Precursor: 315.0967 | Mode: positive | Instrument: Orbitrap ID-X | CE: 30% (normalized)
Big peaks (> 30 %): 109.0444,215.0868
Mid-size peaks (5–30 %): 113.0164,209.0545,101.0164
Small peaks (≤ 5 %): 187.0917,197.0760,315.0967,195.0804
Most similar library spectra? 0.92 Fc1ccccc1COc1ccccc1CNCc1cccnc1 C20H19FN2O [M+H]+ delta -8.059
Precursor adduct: [M+H]+
Possible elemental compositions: C9H17ClF2N6S (+0.7 ppm), C11H23ClN2O2S2 (+1.5 ppm), C17H15FN2OS (+1.6 ppm); 28 CHNOPSFCl formulas within 5 ppm
Elemental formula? C17H15FN2OS
Enter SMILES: Fc1ccccc1COc1ccccc1CNc1nccs1
Proposed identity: N-{2-[(2-fluorobenzyl)oxy]benzyl}-N-(1,3-thiazol-2-yl)amine
